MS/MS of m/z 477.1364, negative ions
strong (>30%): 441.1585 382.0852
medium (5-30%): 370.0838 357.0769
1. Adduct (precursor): [M+Cl]-
2. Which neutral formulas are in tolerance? C25H23ClN6 (-0.6 ppm), C23H19FN8O (+0.9 ppm), C15H23F5N8S (-3.7 ppm); 113 CHNOPSFCl formulas within 5 ppm
3. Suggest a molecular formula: C25H23ClN6
4. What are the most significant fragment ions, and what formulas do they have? 441.1585 C25H22ClN6-, 382.0852 C22H13ClN5-, 357.0769 C20H12ClN5-
5. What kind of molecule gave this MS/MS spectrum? Organoheterocyclic compounds > Benzimidazoles > Phenylbenzimidazoles
6. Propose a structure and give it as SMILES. CN1CCN(c2ccc3nc(-c4ccc5nc(-c6ccc(Cl)cc6)[nH]c5c4)[nH]c3c2)CC1
7. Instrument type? Orbitrap ID-X, MSn scans merged into one pseudo-MS2
8. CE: NCE 15/20/40/60 merged
